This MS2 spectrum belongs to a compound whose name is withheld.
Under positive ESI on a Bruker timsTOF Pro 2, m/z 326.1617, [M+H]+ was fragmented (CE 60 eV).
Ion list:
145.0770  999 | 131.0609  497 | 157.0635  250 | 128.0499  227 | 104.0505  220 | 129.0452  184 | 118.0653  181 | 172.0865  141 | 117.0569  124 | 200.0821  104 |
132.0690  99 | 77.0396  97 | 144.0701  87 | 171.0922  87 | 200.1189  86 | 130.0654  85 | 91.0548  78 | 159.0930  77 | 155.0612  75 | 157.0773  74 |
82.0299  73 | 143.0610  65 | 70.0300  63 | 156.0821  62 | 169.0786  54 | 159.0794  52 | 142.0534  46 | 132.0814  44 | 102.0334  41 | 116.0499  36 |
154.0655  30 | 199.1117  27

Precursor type [M+H]+; M(neutral) = 326.1617 - 1.0073 = 325.1544 Da.
Formula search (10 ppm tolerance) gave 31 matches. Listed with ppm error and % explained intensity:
C17H19N5O2 +1.7 ppm, 99%
C15H18F3N5 +9.2 ppm, 96%
C12H17F2N9 -9.5 ppm, 96%
With C17H19N5O2, the peak at m/z 82.0299 becomes C4H4NO+; with C15H18F3N5 it stays unassigned.
Top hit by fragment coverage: C17H19N5O2 [+1.7 ppm, RDBE 11]
Diagnostic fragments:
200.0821 C11H10N3O+, loss of C6H10N2O
172.0865 C10H10N3+, loss of C7H10N2O2
145.0770 C9H9N2+, loss of C8H11N3O2
131.0609 C8H7N2+, loss of C9H13N3O2
129.0452 C8H5N2+, loss of C9H15N3O2
128.0499 C9H6N+, loss of C8H14N4O2
118.0653 C8H8N+, loss of C9H12N4O2
117.0569 C8H7N+, loss of C9H13N4O2
104.0505 C7H6N+, loss of C10H14N4O2
Explained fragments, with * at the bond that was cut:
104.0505 *c1ccccc1C#N
Note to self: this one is N#Cc1ccccc1N1CCCN(C(=O)NCc2ccon2)CC1, C17H19N5O2.
